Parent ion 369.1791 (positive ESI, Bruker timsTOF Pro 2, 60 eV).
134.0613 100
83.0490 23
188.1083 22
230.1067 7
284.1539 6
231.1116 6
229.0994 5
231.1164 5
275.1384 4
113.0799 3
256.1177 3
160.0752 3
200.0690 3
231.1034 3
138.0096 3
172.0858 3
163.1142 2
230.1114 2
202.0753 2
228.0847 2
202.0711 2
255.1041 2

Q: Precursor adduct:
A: [M+Na]+
Q: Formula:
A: C19H26N2O4
Q: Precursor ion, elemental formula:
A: C19H26N2NaO4+
Q: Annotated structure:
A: CNC(=O)C1(COC)CCCN1C(=O)c1ccc(OC2CCC2)cc1
